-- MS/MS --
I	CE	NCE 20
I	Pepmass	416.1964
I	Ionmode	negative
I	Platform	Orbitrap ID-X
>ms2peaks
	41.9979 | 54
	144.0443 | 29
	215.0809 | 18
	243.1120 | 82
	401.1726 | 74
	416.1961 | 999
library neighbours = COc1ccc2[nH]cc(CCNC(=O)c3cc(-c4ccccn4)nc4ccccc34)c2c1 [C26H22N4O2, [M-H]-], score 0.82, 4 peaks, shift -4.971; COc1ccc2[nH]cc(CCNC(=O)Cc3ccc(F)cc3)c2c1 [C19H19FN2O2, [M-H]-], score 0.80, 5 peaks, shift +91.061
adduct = [M-H]-
candidate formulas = C15H33F2N5O2S2 (-1.7 ppm), C25H27N3O3 (-3.8 ppm), C16H29FN7O3P (-4.0 ppm); 50 CHNOPSFCl formulas within 5 ppm
formula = C25H27N3O3
precursor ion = C25H26N3O3-
neutral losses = CH3 (a methyl radical) to 401.1726
rdbe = 14
class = Isoquinolines and derivatives / Isoquinolones and derivatives
smiles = COc1ccc2[nH]cc(CCNC(=O)c3cn(CC(C)C)c(=O)c4ccccc34)c2c1
